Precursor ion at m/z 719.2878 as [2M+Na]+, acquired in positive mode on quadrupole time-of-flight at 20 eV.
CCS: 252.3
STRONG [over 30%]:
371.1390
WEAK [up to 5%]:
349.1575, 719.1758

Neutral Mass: 348.1485
Formula: C18H21FN2O4
